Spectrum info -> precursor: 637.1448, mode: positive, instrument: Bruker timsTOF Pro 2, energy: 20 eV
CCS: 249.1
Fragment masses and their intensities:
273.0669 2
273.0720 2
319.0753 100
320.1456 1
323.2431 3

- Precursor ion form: [2M+Na]+
- State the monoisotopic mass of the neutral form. 307.0791
- Give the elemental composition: C14H14FN3O2S
- Enter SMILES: O=C1NCC(O)CC12CN(c1nc3cccc(F)c3s1)C2
